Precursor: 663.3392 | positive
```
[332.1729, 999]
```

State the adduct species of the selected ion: [2M+H]+
Top-ranked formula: C16H21N5O3
Major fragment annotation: 332.1729 C16H22N5O3+
Which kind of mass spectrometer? Bruker timsTOF Pro 2
CE: 20 eV
CCS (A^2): 233.2
